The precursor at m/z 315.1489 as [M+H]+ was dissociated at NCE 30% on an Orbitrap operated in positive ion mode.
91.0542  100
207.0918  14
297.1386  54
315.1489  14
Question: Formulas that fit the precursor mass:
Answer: C21H18N2O (-0.9 ppm), C11H24FN2O5P (+3.0 ppm), C8H17F3N8O2 (-3.3 ppm), C12H27ClN2O3S (-4.7 ppm), C9H21F2N6O2P (-4.9 ppm); 21 CHNOPSFCl formulas within 5 ppm
Question: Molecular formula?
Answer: C21H18N2O
Question: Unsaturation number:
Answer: 14
Question: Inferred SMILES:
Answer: OC(c1ccccc1)c1nc2ccccc2n1Cc1ccccc1
